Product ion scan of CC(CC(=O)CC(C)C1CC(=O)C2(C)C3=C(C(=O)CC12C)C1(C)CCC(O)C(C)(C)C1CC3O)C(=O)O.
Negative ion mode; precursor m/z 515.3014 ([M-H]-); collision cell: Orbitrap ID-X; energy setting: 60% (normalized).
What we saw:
249.1488=100 "C15H21O3-"|303.1958=69 "C19H27O3-"|79.0547=36 "C6H7-"
285.1853=35 "C19H25O2-"|287.2013=25 "C19H27O2-"|195.1382=24 "C12H19O2-"
149.0964=23 "C10H13O-"|207.1382=22 "C13H19O2-"|287.1645=19 "C18H23O3-"
189.1277=10 "C13H17O-"|179.1070=9 "C11H15O2-"|151.1121=6 "C10H15O-"
203.1432=6 "C14H19O-"|193.1226=6 "C12H17O2-"|301.1802=5 "C19H25O3-"
97.0653=5 "C6H9O-"
